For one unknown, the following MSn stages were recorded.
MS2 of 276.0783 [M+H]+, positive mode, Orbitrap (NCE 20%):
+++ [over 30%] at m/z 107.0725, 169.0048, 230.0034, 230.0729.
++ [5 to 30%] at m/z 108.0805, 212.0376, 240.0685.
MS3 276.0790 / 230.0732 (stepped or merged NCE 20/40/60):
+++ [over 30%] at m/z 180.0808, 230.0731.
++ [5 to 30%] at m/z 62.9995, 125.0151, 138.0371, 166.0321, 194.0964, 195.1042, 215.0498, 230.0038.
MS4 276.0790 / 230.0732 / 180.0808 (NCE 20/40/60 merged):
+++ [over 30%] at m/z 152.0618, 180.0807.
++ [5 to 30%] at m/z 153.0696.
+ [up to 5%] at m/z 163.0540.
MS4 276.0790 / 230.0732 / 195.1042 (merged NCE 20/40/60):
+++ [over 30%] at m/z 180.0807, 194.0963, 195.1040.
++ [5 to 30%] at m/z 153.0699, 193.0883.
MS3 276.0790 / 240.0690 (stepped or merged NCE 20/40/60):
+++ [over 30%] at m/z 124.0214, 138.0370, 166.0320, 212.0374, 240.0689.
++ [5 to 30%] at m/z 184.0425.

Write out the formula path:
C15H15ClNO2+, minus CH2O2 gives C14H13ClN+, minus CH3Cl gives C13H10N+
C15H15ClNO2+, minus CH2O2 gives C14H13ClN+, minus Cl gives C14H13N+
Question: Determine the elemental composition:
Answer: C15H14ClNO2
Question: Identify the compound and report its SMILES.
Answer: Cc1ccccc1NC(C(=O)O)c1ccc(Cl)cc1
